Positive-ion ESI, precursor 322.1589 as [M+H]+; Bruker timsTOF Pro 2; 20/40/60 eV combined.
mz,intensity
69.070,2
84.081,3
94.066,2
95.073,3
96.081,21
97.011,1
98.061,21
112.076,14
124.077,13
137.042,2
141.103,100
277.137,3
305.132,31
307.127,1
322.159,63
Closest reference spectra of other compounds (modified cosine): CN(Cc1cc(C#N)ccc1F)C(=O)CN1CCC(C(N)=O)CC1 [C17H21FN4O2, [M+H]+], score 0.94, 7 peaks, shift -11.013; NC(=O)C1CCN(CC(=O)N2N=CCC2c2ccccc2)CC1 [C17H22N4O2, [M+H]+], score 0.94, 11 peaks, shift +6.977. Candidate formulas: C16H23N3O2S (+1.6 ppm), C11H18F3N7O (-2.7 ppm), C15H25ClFNO3 (+2.9 ppm), C9H23F3N5O2P (-7.9 ppm), C13H25Cl2N5 (+9.1 ppm); 33 CHNOPSFCl formulas within 10 ppm. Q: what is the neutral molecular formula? C16H23N3O2S. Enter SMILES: NC(=O)C1CCN(CC(=O)N2CCCC2c2ccsc2)CC1.
